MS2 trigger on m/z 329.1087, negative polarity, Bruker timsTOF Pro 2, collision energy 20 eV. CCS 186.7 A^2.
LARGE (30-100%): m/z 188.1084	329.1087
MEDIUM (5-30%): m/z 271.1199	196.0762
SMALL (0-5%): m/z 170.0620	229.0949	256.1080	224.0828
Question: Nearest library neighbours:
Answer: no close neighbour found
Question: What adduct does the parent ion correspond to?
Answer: [M-H]-
Question: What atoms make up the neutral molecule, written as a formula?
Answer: C16H18N4O2S
Question: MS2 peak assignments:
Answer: 196.0762 C13H10NO-; 188.1084 C12H14NO-; 170.0620 C11H8NO-
Question: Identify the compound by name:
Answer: 3-[1-(1-benzofuran-2-yl)ethyl]-3-ethyl-1-(5-methyl-1,3,4-thiadiazol-2-yl)urea
Question: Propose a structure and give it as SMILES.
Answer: c1ccc2oc(C(C)N(CC)C(=O)Nc3nnc(C)s3)cc2c1
